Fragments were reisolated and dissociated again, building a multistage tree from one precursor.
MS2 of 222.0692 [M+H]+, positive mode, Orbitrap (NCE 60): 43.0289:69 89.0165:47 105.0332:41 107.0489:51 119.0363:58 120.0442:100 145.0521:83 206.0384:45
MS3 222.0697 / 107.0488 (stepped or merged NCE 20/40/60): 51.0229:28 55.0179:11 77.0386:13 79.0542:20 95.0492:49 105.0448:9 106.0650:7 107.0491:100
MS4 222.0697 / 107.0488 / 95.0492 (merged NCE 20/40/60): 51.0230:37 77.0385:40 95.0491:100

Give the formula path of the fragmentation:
C10H12N3OS+, minus C3H5N3S gives C7H7O+, minus C gives C6H7O+
formula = C10H11N3OS
smiles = COc1ccccc1-c1nc(SC)n[nH]1
